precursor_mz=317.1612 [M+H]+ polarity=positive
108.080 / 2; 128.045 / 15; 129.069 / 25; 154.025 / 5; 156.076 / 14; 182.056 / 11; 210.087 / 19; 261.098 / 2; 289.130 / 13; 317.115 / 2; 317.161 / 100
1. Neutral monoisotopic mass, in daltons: 316.1535
2. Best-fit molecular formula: C16H20N4O3
3. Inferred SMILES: CCOc1ncc(NC(=O)Nc2ccccc2C)c(OCC)n1
4. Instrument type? Orbitrap ID-X
5. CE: 20% (normalized)
